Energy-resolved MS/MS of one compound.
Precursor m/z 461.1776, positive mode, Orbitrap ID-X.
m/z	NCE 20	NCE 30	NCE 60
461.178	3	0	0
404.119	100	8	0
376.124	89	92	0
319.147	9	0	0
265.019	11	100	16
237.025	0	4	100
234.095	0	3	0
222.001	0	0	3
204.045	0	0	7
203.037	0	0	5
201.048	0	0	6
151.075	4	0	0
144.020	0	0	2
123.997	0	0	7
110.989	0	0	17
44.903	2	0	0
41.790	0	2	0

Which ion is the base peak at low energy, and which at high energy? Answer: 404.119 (C20H23ClN3O2S+) and 237.025 (C11H10ClN2S+), respectively.
{"adduct": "[M+H]+", "fragments": "404.119 C20H23ClN3O2S+, 376.124 C19H23ClN3OS+, 265.019 C12H10ClN2OS+, 237.025 C11H10ClN2S+, 110.989 C5H3OS+", "formula": "C23H29ClN4O2S", "smiles": "Cc1ncc(Cl)cc1NCc1ccc(C(=O)NC(CC2CCCC2)C(=O)NC2CC2)s1"}
